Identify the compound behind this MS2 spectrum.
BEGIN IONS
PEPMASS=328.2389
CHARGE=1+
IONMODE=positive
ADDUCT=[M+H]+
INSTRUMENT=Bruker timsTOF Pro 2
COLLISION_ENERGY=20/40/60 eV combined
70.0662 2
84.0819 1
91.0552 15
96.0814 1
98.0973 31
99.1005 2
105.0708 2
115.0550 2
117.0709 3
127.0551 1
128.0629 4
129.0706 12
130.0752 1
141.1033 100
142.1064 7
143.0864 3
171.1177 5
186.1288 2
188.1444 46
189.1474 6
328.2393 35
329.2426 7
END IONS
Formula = C20H29N3O
Groups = tertiary amine; urea; benzene ring; piperidine; pyrrolidine
Name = (1R,3R,5S)-N-(1-methylpiperidin-3-yl)-3-phenyl-8-azabicyclo[3.2.1]octane-8-carboxamide
Smiles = CN1CCCC(NC(=O)N2C3CCC2CC(c2ccccc2)C3)C1
